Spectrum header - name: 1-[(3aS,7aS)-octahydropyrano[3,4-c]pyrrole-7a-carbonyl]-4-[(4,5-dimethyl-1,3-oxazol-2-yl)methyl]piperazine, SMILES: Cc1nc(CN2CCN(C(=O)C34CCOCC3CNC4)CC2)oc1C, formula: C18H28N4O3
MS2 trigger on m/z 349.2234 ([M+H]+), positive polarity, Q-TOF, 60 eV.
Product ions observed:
67.0548 13 "C5H7+"
68.0499 17 "C4H6N+"
70.0655 22 "C4H8N+"
77.0386 12 "C6H5+"
79.0544 24 "C6H7+"
80.0497 12 "C5H6N+"
82.0653 29 "C5H8N+"
84.0684 13 "C4H8N2+"
87.0928 11 "C4H11N2+"
93.0576 15 "C6H7N+"
94.0663 15 "C6H8N+"
96.0819 11 "C6H10N+"
97.0652 43 "C6H9O+"
98.0851 13 "C5H10N2+"
99.0921 79 "C5H11N2+"
106.0660 10 "C7H8N+"
108.0817 32 "C7H10N+"
110.0609 100 "C6H8NO+"
126.0917 52 "C7H12NO+"
127.0876 17 "C6H11N2O+"
